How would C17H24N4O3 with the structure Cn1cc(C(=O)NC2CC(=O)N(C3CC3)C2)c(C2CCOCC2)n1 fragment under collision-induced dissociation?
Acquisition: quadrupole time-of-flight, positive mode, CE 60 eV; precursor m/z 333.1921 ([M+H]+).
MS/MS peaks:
{147.0925 (22) <C9H11N2+> / 132.0691 (24) <C8H8N2+> / 124.0768 (49) <C7H10NO+> / 123.0563 (25) <C6H7N2O+> / 121.0766 (20) <C7H9N2+> / 106.0658 (28) <C7H8N+> / 96.0820 (100) <C6H10N+> / 95.0612 (20) <C5H7N2+>}
Ion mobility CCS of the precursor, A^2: 179.4
